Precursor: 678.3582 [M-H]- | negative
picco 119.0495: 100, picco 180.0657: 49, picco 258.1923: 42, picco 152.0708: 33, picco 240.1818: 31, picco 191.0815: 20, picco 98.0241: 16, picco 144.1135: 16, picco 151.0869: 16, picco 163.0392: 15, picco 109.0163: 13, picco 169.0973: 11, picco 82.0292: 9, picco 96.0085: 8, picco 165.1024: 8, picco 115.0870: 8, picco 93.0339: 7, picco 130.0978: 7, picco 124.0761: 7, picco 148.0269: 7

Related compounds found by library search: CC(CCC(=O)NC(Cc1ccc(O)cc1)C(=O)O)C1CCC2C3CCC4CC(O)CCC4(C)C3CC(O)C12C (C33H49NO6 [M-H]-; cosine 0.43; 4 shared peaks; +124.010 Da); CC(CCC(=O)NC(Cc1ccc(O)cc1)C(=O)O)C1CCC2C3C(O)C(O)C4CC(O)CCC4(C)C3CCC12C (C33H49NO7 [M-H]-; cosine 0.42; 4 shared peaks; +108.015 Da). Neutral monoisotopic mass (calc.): 679.3653. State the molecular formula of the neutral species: C30H49N9O9. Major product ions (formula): 258.1923 C11H24N5O2-, 240.1818 C11H22N5O-, 98.0241 C4H4NO2-. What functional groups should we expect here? carboxylic acid, amide, phenol, primary amine, guanidine, benzene ring. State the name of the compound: Thymopentin. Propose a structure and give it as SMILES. CC(C)C(NC(=O)C(CC(=O)O)NC(=O)C(CCCCN)NC(=O)C(N)CCCN=C(N)N)C(=O)NC(Cc1ccc(O)cc1)C(=O)O. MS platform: Orbitrap ID-X. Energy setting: NCE 60%.
